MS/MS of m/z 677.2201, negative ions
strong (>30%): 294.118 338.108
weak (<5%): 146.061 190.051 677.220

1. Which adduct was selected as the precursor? [2M-H]-
2. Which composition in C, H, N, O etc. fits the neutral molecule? C16H21NO5S
3. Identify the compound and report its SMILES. CC(C(=O)O)c1cccc(NC(=O)CS(=O)(=O)C2CCCC2)c1
4. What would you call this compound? 2-{3-[2-(cyclopentanesulfonyl)acetamido]phenyl}propanoic acid
5. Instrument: Bruker timsTOF Pro 2
6. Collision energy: 20 eV
7. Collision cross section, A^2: 244.4
